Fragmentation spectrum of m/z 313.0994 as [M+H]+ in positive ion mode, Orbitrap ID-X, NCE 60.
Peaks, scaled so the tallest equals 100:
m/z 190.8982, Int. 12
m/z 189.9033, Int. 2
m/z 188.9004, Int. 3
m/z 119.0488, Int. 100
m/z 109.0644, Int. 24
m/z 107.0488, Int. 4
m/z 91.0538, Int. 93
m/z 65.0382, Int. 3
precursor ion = C17H17N2O2S+
formula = C17H16N2O2S
smiles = c1c(OCC)ccc2nc(NC(=O)c3ccccc3C)sc12
name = N-(6-ethoxy-1,3-benzothiazol-2-yl)-2-methylbenzamide
